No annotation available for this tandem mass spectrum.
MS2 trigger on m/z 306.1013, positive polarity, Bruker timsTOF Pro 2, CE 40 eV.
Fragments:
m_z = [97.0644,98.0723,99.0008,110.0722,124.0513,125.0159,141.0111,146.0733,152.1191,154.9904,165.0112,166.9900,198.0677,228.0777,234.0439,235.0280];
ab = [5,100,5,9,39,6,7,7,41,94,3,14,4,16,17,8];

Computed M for [M+H]+: 306.1013 - 1.0073 = 305.0940
Taking C15H16ClN3O2 from the 48 candidates at 10 ppm (+3.0 ppm error, RDBE 9).
The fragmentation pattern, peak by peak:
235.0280 C11H8ClN2O2+, loss of C4H9N
234.0439 C11H9ClN3O+, loss of C4H8O
166.9900 C8H4ClO2+, loss of C7H13N3
154.9904 C7H4ClO2+, loss of C8H13N3
141.0111 C7H6ClO+, loss of C8H11N3O
124.0513 C5H6N3O+, loss of C10H11ClO
98.0723 C4H8N3+, loss of C11H9ClO2
Q: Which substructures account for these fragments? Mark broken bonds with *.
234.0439 *c1cccc(Cl)c1C(=O)Nc1nccn1C
166.9900 *COc1cccc(Cl)c1C(*)=O
154.9904 *Oc1cccc(Cl)c1C(*)=O
141.0111 *COc1cccc(Cl)c1*
The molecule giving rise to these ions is Cn1ccnc1NC(=O)c1c(Cl)cccc1OCC1CC1 (C15H16ClN3O2).
